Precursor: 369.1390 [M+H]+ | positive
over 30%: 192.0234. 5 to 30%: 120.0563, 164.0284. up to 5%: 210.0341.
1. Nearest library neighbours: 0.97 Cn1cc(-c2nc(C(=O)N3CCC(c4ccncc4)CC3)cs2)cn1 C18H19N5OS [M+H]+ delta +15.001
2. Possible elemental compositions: C19H20N4O2S (+2.8 ppm), C11H25ClN8S2 (-4.0 ppm), C13H20ClF3N6O (-6.0 ppm), C19H23F2O3P (-9.7 ppm); 102 CHNOPSFCl formulas within 10 ppm
3. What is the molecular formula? C19H20N4O2S
4. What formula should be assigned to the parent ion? C19H21N4O2S+
5. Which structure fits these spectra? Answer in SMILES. c1(O)ccc(C2CCN(C(=O)c3csc(-c4cnn(C)c4)n3)CC2)cc1
6. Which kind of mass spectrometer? Bruker timsTOF Pro 2
7. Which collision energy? 40 eV
8. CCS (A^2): 196.3
